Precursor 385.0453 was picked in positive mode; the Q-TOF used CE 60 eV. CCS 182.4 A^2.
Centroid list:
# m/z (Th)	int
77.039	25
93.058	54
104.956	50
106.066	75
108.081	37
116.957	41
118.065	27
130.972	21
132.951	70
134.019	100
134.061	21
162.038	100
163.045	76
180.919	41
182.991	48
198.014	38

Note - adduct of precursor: [M+H]+
Annotation, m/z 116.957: C4H2ClS+
Can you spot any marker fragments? 77.039 = phenyl
Which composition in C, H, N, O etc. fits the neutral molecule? C16H17ClN2O3S2
Groups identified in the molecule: amide, sulfonamide, benzene ring, pyrrolidine, thiophene, aryl chloride
Putative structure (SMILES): CN(C(=O)C1CCN(S(=O)(=O)c2sccc2Cl)C1)c1ccccc1
